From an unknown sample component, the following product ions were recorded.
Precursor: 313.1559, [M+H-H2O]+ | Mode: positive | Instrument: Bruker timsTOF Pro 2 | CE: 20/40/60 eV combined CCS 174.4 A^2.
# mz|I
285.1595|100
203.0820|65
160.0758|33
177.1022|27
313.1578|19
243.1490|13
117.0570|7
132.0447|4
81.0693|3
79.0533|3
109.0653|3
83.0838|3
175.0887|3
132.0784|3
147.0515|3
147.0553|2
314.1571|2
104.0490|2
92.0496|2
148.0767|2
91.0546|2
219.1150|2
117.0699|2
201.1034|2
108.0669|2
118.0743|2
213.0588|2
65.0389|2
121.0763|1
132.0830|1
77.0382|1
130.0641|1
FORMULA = C18H22N2O4
SMILES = C(=O)(O)C1(CC(=O)Nc2cccc(N3CCCC3=O)c2)CCCC1
